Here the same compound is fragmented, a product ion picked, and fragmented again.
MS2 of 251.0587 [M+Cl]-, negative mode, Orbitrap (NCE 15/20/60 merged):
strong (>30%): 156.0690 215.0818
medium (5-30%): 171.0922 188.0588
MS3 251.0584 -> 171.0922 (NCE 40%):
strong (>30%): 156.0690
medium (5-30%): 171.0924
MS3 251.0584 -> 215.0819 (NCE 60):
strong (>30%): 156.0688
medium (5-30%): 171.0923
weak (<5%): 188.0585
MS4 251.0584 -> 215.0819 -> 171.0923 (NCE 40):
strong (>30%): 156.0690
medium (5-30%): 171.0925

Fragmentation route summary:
C12H12ClN2O2- -(CHClO2)-> C11H11N2-
C12H12ClN2O2- -(ClH)-> C12H11N2O2- -(CO2)-> C11H11N2-
{"formula": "C12H12N2O2", "smiles": "c1(-c2nc(C(=O)O)c(CC)[nH]2)ccccc1"}
